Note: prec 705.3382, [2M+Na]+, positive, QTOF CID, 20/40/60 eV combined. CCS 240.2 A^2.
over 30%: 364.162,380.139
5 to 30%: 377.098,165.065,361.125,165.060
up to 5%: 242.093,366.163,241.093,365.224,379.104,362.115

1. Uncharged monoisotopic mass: 341.1739
2. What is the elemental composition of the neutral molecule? C19H23N3O3
3. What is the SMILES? COC1CC(C(N)=O)N(Cc2ccccc2OCc2cccnc2)C1
